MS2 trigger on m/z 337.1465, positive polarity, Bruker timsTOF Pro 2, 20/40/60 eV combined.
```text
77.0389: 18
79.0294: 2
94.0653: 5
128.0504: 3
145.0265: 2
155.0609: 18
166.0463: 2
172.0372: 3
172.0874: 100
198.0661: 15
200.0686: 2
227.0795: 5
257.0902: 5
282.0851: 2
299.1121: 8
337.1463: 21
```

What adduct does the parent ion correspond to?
[M+H]+
Possible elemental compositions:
C19H17FN4O (+1.7 ppm), C11H24N6O2S2 (-3.0 ppm), C20H26Cl2 (-5.7 ppm), C15H26Cl2N2O2 (+6.2 ppm), C14H24O9 (-8.4 ppm); 59 CHNOPSFCl formulas within 10 ppm
Best-fit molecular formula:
C19H17FN4O
Ion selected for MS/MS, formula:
C19H18FN4O+
Top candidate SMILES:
O=C(NCCc1ccc(F)cc1)Nc1ccc(-c2ccccc2)nn1
